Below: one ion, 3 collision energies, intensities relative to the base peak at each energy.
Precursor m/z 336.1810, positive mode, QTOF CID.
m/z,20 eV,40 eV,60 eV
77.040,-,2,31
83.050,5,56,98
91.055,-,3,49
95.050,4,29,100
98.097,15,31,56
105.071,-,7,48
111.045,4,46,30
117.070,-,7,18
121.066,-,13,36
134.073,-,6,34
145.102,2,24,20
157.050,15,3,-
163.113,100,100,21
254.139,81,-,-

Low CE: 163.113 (C11H15O+) most intense. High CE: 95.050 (C6H7O+) most intense.
{"adduct": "[M+H]+", "formula": "C18H25NO5", "name": "(1R,2S,3R)-5-[4-methyl-2-(5-methylfuran-2-yl)piperidine-1-carbonyl]cyclohex-4-ene-1,2,3-triol", "smiles": "Cc1ccc(C2CC(C)CCN2C(=O)C2=CC(O)C(O)C(O)C2)o1"}
